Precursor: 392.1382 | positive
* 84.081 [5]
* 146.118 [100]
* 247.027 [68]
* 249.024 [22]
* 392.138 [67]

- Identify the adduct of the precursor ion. [M+H]+
- What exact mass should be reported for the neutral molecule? 391.1299
- Formula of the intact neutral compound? C19H22ClN3O4
- Can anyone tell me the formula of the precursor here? C19H23ClN3O4+
- Major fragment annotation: 247.027 C12H8ClN2O2+, 146.118 C7H16NO2+, 84.081 C5H10N+
- Substructure-indicative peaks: 84.081 = tetrahydropyridinium (piperidine type)
- Which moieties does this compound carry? alcohol; urea; benzene ring; pyridine; piperidine; aryl chloride
- Proper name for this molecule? N-[2-(2-chlorophenoxy)pyridin-4-yl]-3-(2-hydroxyethoxy)piperidine-1-carboxamide
- What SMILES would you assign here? O=C(Nc1ccnc(Oc2ccccc2Cl)c1)N1CCCC(OCCO)C1
- Instrument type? Bruker timsTOF Pro 2
- Collision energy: 20 eV
- Collision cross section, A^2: 190.2
